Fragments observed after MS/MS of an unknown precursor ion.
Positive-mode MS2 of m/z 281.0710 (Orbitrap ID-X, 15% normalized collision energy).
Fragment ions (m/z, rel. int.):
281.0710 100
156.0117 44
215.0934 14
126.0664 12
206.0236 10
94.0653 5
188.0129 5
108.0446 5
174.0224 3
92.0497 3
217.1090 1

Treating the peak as [M+H]+ leaves a neutral of 281.0710 - 1.0073 = 280.0637 Da.
At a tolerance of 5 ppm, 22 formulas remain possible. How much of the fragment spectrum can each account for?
C8H13FN4O4S -1.5 ppm, 86%
C9H6F2N8O +1.6 ppm, 75%
C11H12N4O3S +2.5 ppm, 90%
The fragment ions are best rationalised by C11H12N4O3S (delta +2.5 ppm, RDBE 8).
Annotated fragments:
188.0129 C5H6N3O3S+, loss of C6H7N
156.0117 C6H6NO2S+, loss of C5H7N3O
126.0664 C5H8N3O+, loss of C6H5NO2S
94.0653 C6H8N+, loss of C5H5N3O3S
92.0497 C6H6N+, loss of C5H7N3O3S
Substructure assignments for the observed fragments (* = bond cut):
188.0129 *S(=O)(=O)Nc1ncc(OC)cn1
156.0117 *S(=O)(=O)c1ccc(N)cc1
126.0664 *Nc1ncc(OC)cn1
94.0653 *c1ccc(N)cc1
This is sulfameter (C11H12N4O3S): COc1cnc(NS(=O)(=O)c2ccc(N)cc2)nc1
